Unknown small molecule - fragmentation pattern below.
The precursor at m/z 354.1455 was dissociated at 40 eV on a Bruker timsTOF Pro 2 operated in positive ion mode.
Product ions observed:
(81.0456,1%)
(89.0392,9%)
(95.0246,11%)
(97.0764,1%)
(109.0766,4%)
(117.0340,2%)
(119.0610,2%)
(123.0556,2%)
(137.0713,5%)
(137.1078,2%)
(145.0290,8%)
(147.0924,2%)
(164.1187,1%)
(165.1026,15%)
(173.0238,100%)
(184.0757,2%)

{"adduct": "[M+H]+", "formula": "C19H19N3O4", "smiles": "CCn1nccc1C1OCCC1NC(=O)c1coc(=O)c2ccccc12"}
